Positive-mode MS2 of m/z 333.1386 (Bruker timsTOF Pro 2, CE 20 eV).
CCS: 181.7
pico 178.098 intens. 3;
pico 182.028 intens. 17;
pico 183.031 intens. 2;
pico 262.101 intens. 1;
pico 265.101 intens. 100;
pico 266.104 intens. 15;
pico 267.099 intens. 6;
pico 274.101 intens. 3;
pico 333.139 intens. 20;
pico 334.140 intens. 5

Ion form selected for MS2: [M+H]+. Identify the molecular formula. C16H20N4O2S. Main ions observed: 274.101 C14H16N3OS+; 265.101 C13H17N2O2S+; 182.028 C8H8NO2S+; 178.098 C9H12N3O+. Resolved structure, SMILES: CC(=O)NCc1ccc(C(=O)N2CCCC2Cn2cccn2)s1. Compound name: N-[(5-{2-[(1H-pyrazol-1-yl)methyl]pyrrolidine-1-carbonyl}thiophen-2-yl)methyl]acetamide.
